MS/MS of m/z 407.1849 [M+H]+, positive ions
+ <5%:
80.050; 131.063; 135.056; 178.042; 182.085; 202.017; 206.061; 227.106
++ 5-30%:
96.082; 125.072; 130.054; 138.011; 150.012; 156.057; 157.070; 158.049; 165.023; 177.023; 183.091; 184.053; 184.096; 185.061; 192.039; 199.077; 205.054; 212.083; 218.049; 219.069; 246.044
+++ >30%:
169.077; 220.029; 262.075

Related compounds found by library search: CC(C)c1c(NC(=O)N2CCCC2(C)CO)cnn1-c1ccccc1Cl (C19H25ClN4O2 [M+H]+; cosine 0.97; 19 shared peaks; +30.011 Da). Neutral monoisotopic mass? 406.1772. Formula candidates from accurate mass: C13H27ClN10OS (-0.6 ppm), C20H27ClN4O3 (+1.1 ppm), C17H33ClF2O4S (+4.9 ppm), C14H32Cl2N4O5 (+6.5 ppm); 135 CHNOPSFCl formulas within 10 ppm. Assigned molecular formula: C20H27ClN4O3. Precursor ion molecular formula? C20H28ClN4O3+. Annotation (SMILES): c1nn(-c2ccccc2Cl)c(C(C)C)c1NC(=O)N1CCC(O)(COC)CC1. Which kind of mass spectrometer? Bruker timsTOF Pro 2. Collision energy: 60 eV. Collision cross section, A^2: 203.7.
